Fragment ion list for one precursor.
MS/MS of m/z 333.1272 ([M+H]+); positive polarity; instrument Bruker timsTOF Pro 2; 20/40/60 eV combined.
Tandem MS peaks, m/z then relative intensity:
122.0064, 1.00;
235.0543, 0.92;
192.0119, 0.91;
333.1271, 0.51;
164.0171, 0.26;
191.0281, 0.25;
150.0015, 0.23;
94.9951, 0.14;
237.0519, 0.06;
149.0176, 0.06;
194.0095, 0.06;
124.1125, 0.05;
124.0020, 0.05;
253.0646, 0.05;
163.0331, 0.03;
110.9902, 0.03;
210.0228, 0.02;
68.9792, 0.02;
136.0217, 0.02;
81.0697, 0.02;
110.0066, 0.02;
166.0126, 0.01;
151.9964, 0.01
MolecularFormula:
C17H20N2O3S
Which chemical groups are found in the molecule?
amide; morpholine; thiophene
Compound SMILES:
Cc1oc(-c2cccs2)nc1C(=O)N1CCOC2CCCCC21
Name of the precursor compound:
4-[5-methyl-2-(thiophen-2-yl)-1,3-oxazole-4-carbonyl]-octahydro-2H-1,4-benzoxazine
